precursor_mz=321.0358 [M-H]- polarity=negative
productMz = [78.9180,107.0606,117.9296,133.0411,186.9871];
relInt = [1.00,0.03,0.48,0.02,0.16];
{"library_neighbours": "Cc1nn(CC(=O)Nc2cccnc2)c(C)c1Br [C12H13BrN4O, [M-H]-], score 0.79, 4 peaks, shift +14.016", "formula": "C13H15BrN4O", "rdbe": "8", "groups": "amide, pyridine, pyrazole, aryl bromide", "smiles": "c1(C)ccncc1NC(=O)c1[nH]nc(C(C)C)c1Br", "instrument": "Bruker timsTOF Pro 2", "collision_energy": "40 eV", "ccs": "178.3"}
